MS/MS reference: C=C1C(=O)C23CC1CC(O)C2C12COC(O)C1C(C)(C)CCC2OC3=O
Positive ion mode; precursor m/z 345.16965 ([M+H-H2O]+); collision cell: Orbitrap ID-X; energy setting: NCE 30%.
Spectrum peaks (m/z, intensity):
{"mz": [69.06985, 95.08578, 107.08578, 109.10105, 121.10143, 145.10167, 163.11235, 235.15036, 259.09756, 281.15488, 297.15085, 309.15070, 327.16086], "intensity": [16, 11, 29, 9, 10, 13, 100, 11, 17, 26, 18, 25, 18], "ion": ["C5H9+", "C7H11+", "C8H11+", "C8H13+", "C9H13+", "C11H13+", "C11H15O+", "", "C15H15O4+", "C19H21O2+", "C19H21O3+", "C20H21O3+", "C20H23O4+"]}
